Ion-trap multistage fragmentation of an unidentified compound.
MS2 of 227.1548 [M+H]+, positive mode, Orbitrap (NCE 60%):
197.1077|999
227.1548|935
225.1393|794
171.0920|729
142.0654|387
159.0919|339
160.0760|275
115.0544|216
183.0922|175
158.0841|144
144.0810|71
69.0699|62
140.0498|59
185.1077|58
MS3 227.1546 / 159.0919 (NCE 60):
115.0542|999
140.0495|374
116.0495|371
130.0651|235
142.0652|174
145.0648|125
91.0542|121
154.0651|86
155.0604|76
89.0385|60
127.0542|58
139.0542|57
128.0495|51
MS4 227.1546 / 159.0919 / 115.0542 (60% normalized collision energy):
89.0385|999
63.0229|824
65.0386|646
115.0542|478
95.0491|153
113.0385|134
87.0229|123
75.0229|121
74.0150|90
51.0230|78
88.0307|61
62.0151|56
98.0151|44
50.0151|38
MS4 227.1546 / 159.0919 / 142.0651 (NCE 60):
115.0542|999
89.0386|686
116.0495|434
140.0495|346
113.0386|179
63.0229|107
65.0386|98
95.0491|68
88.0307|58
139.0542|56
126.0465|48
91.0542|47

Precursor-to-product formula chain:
C15H19N2+, minus C5H8 gives C10H11N2+, minus CH4N2 gives C9H7+
C15H19N2+, minus C5H8 gives C10H11N2+, minus H3N gives C10H8N+
{"formula": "C15H18N2", "smiles": "Cc1cc(N2CCCCC2)nc2ccccc12"}
